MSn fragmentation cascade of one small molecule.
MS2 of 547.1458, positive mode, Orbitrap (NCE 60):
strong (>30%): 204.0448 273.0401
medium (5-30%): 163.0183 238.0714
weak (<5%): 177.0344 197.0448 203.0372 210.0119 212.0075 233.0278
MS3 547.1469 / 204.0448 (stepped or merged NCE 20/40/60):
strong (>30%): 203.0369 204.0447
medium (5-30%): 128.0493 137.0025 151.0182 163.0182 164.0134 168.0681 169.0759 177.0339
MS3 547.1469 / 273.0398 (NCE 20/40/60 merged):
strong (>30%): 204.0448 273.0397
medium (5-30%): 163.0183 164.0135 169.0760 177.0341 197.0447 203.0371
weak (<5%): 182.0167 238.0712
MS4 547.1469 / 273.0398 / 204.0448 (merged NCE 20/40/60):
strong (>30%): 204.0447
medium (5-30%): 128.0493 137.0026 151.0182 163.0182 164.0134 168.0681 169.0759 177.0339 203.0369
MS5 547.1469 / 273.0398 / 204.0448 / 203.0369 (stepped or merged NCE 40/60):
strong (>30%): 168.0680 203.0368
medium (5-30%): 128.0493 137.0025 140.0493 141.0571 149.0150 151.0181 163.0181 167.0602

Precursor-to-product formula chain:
C25H23ClF3N6O3+, minus C13H14N4O3 gives C12H9ClF3N2+, minus CF3 gives C11H9ClN2+, minus H gives C11H8ClN2+
adduct	[M+H]+
formula	C25H22ClF3N6O3
smiles	Cc1ccn(-c2cc(Cl)ccc2C(Oc2cc(-c3ccc(CC(N)C(=O)O)cc3)nc(N)n2)C(F)(F)F)n1
name	Telotristat
